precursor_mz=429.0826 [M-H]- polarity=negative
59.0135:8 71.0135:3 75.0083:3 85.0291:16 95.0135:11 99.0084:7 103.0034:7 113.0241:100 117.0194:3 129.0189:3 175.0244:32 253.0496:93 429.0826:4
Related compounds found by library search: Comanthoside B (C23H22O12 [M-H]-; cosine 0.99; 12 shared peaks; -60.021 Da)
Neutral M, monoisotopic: 430.0900
Candidate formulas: C21H18O10 (-0.3 ppm), C15H24Cl2N2O8 (-2.5 ppm), C13H16FN8O6P (-3.6 ppm), C9H22Cl2F2N8O3S (+4.2 ppm); 154 CHNOPSFCl formulas within 5 ppm
Deduce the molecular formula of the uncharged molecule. C21H18O10
Can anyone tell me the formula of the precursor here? C21H17O10-
Q: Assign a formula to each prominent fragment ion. 253.0496 C15H9O4-; 175.0244 C6H7O6-; 113.0241 C5H5O3-; 103.0034 C3H3O4-; 99.0084 C4H3O3-; 95.0135 C5H3O2-; 85.0291 C4H5O2-; 59.0135 C2H3O2-
Fingerprint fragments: 175.0244 = glucuronate minus water, 113.0241 = hexuronic-acid or hexose ring fragment, 59.0135 = acetate or sugar cross-ring ion
From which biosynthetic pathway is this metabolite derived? Shikimates and Phenylpropanoids; Flavonoids
Best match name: Chrysin 7-glucuronide
Give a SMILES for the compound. O=C(O)C1OC(Oc2cc(O)c3c(=O)cc(-c4ccccc4)oc3c2)C(O)C(O)C1O
Usual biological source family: Lamiaceae
Which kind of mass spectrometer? Orbitrap ID-X
Which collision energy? 20% (normalized)
